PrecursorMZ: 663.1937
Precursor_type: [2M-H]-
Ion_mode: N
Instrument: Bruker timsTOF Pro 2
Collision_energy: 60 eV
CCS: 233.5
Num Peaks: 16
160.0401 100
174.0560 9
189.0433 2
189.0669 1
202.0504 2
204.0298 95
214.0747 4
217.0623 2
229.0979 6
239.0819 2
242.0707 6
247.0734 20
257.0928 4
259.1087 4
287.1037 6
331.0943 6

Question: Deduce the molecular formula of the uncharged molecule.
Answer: C16H16N2O6
Question: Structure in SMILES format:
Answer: CN1C(=O)c2ccc(C(=O)N3CCOC(CC(=O)O)C3)cc2C1=O
Question: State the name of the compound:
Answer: 2-[4-(2-methyl-1,3-dioxo-2,3-dihydro-1H-isoindole-5-carbonyl)morpholin-2-yl]acetic acid
